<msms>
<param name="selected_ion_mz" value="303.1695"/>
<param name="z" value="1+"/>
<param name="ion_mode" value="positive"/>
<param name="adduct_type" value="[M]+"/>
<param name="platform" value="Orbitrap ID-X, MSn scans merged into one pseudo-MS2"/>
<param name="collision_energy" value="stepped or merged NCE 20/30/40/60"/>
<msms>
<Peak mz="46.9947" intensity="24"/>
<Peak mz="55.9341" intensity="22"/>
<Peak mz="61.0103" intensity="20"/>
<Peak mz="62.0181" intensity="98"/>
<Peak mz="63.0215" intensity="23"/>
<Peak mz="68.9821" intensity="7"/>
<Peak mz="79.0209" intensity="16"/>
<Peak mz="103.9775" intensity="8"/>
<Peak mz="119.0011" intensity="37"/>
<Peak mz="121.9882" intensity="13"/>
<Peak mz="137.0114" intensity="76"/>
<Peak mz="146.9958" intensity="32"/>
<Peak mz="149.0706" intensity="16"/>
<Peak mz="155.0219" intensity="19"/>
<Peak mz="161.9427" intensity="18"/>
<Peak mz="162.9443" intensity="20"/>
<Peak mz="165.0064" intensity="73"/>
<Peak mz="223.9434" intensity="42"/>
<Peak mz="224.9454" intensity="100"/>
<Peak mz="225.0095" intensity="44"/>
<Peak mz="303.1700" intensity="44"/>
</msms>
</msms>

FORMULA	C15H21N5O2
RDBE	8
GROUPS	urea, pyrimidine
NAME	3-(4,5-dimethyl-1,3-oxazol-2-yl)-1-methyl-1-{[2-(propan-2-yl)pyrimidin-5-yl]methyl}urea
SMILES	Cc1nc(NC(=O)N(C)Cc2cnc(C(C)C)nc2)oc1C
